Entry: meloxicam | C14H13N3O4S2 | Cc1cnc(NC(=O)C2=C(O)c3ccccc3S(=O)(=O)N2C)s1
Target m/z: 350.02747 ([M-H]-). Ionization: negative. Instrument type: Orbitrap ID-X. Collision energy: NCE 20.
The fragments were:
113.01748 : 5 <C4H5N2S-> / 131.03738 : 2 <C8H5NO-> / 146.06074 : 73 <C9H8NO-> / 182.03860 : 2 <C7H8N3OS-> / 192.01172 : 4 / 210.02225 : 33 <C9H8NO3S-> / 252.07649 : 3 / 286.06451 : 100 <C14H12N3O2S-> / 350.02579 : 17 <C14H12N3O4S2->
